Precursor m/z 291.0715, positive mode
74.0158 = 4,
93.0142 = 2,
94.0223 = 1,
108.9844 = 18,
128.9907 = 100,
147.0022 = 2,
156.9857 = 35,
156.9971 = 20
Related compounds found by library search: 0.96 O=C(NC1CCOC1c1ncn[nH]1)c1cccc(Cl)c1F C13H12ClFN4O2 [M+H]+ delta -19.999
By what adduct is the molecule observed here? [M+H]+
What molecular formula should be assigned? C12H13ClF2N2O2
Top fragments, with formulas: 156.9857 C7H3ClFO+, 128.9907 C6H3ClF+, 108.9844 C6H2Cl+, 74.0158 C3H3FO+
Assigned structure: CC(NC(=O)c1ccc(F)c(Cl)c1)C(=O)NCCF
Name: 2-[(3-chloro-4-fluorophenyl)formamido]-N-(2-fluoroethyl)propanamide
Instrument: Bruker timsTOF Pro 2
CE: 60 eV
Collision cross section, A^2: 230.2
